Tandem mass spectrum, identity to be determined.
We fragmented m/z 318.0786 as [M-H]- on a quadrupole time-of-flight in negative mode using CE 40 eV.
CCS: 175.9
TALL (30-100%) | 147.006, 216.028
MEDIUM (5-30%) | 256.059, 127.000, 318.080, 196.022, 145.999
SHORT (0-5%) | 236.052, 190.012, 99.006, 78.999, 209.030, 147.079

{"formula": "C14H16F3NO2S", "smiles": "CCSC1CCC(NC(=O)c2cc(F)c(F)c(O)c2F)C1"}
